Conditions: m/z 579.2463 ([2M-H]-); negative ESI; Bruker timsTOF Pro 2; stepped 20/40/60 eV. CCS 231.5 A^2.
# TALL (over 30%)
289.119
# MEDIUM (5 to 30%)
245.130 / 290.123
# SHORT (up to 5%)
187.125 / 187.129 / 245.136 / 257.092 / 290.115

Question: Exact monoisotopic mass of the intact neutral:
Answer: 290.1267
Question: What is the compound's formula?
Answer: C15H18N2O4
Question: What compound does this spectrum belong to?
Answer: 6-(4-methoxypyridine-2-carbonyl)-6-azaspiro[2.5]octane-1-carboxylic acid
Question: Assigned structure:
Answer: COc1ccnc(C(=O)N2CCC3(CC2)CC3C(=O)O)c1
